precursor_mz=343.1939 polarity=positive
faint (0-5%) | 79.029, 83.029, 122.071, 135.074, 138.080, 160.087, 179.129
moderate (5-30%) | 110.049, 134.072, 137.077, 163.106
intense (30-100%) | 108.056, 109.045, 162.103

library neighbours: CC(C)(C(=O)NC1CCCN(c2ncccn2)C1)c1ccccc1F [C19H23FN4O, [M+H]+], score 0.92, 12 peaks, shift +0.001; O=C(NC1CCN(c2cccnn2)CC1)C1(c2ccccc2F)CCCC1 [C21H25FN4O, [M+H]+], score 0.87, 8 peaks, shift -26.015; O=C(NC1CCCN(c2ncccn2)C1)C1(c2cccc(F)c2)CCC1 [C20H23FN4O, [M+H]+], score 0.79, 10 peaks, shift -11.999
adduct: [M+H]+
candidate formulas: C15H31FO5S (-2.9 ppm), C19H23FN4O (+3.0 ppm), C10H27ClN8O3 (-8.3 ppm); 40 CHNOPSFCl formulas within 10 ppm
formula: C19H23FN4O
fragments: 162.103 C9H12N3+, 137.077 C9H10F+, 134.072 C7H8N3+, 109.045 C7H6F+, 108.056 C5H6N3+
smiles: CC(Cc1ccccc1F)C(=O)NC1CCN(c2ncccn2)CC1
instrument: Bruker timsTOF Pro 2
collision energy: 40 eV
ccs: 172.8
